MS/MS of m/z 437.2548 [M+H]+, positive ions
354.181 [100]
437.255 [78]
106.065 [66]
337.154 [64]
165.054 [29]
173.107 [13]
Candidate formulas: C25H32N4O3 (+0.2 ppm), C21H36F3N2O2P (+2.0 ppm), C22H38F2O4S (+3.8 ppm); 40 CHNOPSFCl formulas within 5 ppm. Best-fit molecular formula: C25H32N4O3. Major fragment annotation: 337.154 C20H21N2O3+; 173.107 C11H13N2+; 165.054 C9H9O3+; 106.065 C7H8N+. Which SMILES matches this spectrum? COc1cccc(C(=O)N2CCC3(C2)NCc2ccccc2N=C3NC(C)(C)C)c1OC. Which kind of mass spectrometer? Orbitrap ID-X. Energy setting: NCE 20%.
